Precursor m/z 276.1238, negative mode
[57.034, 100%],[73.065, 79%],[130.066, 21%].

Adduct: [M-H]-
Theoretical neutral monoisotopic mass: 277.1314
So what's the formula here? C15H19NO4
Precursor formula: C15H18NO4-
Can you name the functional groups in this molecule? carboxylic acid, carbamate, benzene ring
Resolved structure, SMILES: CC(C)(C)OC(=O)N1CCc2ccccc2C1C(=O)O
MS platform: Orbitrap ID-X
CE: 60% (normalized)
